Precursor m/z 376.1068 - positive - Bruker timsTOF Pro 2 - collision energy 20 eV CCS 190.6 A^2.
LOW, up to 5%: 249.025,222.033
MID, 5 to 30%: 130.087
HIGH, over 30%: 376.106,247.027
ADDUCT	[M+H]+
CANDIDATE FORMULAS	C18H18ClN3O4 (+2.5 ppm), C12H25NO8S2 (-7.0 ppm), C12H17N5O9 (-8.3 ppm); 123 CHNOPSFCl formulas within 10 ppm
FORMULA	C18H18ClN3O4
FRAGMENTS	247.027 C12H8ClN2O2+; 130.087 C6H12NO2+
SMILES	O=C(O)C1CCN(C(=O)Nc2ccnc(Oc3ccccc3Cl)c2)CC1
